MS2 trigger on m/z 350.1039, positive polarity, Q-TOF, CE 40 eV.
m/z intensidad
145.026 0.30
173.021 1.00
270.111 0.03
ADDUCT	[M+H]+
CANDIDATE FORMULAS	C15H18F3NO3S (+1.9 ppm), C10H22ClF2N5S2 (-2.0 ppm), C11H17F2N7S2 (+3.2 ppm), C12H16F5NO5 (+5.0 ppm), C12H22F3NO3S2 (-7.7 ppm); 92 CHNOPSFCl formulas within 10 ppm
FORMULA	C15H18F3NO3S
SMILES	CC(CS(C)(=O)=O)N(C(=O)c1ccc(C(F)(F)F)cc1)C1CC1
NAME	N-cyclopropyl-N-(1-methanesulfonylpropan-2-yl)-4-(trifluoromethyl)benzamide
